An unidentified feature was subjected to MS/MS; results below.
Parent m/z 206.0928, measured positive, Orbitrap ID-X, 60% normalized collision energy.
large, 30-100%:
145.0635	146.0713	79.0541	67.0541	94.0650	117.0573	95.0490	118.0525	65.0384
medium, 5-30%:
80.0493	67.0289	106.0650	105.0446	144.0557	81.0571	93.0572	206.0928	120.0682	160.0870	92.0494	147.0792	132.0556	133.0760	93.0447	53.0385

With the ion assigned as [M+H]+, the free molecule has mass 206.0928 - 1.0073 = 205.0855.
Neutral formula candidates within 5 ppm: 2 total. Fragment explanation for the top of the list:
C10H11N3O2 +1.9 ppm, 100%
C7H12FN3O3 -3.6 ppm, 43%
With C10H11N3O2, the peak at m/z 145.0635 becomes C8H7N3+; with C7H12FN3O3 it stays unassigned.
Result: C10H11N3O2 explains the most MS/MS signal at +1.9 ppm, RDBE 7.
Product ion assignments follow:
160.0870 C9H10N3+, loss of formic acid (or H2O + CO) (CH2O2)
147.0792 C8H9N3+, loss of C2H3O2
146.0713 C8H8N3+, loss of C2H4O2
145.0635 C8H7N3+, loss of C2H5O2
144.0557 C8H6N3+, loss of C2H6O2
Portions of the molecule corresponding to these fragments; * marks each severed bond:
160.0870 *c1cc2nccc(C(C)C)n2n1
These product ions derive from CC(C)c1ccnc2cc(C(=O)O)nn12, molecular formula C10H11N3O2.
